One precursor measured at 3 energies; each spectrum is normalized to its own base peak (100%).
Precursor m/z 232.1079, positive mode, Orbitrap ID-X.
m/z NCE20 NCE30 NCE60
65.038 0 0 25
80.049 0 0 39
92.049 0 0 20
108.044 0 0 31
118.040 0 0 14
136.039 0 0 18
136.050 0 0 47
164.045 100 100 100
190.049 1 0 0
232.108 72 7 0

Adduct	[M+H]+
Formula	C12H13N3O2
Smiles	O=C(O)c1cnc2c(cnn2C2CCCC2)c1
